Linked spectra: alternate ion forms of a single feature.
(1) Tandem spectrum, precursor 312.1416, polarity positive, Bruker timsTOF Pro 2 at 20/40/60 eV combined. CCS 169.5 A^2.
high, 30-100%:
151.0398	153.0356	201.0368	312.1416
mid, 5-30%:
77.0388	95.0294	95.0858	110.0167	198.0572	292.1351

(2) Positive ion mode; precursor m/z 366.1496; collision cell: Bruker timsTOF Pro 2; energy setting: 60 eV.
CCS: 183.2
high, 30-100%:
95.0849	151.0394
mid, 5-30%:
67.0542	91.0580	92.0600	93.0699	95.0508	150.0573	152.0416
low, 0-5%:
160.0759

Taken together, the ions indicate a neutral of 343.1605 from 312.1416 as [M+H-CH3OH]+; 343.1604 from 366.1496 as [M+Na]+.
{"formula": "C17H23F2NO4", "fragments": "from the [M+H-CH3OH]+ precursor, 292.1351 C16H19FNO3+; 201.0368 C9H7F2O3+; 198.0572 C9H9FNO3+; 151.0398 C8H7O3+; 95.0858 C7H11+", "smiles": "COc1ccc(C(=O)NCC2(OC)CCCCC2)c(OC(F)F)c1"}
